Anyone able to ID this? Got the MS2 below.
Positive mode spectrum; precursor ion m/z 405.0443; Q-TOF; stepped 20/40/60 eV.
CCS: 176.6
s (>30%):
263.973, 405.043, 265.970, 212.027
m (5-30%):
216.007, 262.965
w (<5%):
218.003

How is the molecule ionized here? [M+Na]+. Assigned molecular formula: C20H15ClN2O2S. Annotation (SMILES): c1ccc(Cl)c(-c2noc(CS(=O)Cc3cccc4ccccc34)n2)c1. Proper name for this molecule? 3-(2-chlorophenyl)-5-{[(naphthalen-1-yl)methanesulfinyl]methyl}-1,2,4-oxadiazole.
